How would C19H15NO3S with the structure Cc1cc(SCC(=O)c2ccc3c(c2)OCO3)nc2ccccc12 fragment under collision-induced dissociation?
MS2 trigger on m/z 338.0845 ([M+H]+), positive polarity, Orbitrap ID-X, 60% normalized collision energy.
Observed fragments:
79.0539 <10> (C6H7+) / 95.0488 <6> (C6H7O+) / 105.0331 <6> (C7H5O+) / 115.0539 <7> / 121.0281 <8> (C7H5O2+) / 133.0281 <9> (C8H5O2+) / 135.0437 <93> (C8H7O2+) / 142.0649 <19> (C10H8N+) / 149.0230 <100> (C8H5O3+) / 160.0754 <36> / 175.0449 <38> (C10H9NS+) / 188.0526 <55> (C11H10NS+)
